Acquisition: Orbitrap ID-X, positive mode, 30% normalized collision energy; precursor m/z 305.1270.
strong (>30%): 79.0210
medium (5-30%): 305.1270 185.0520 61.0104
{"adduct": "[M+Na]+", "formula": "C17H18N2O2"}
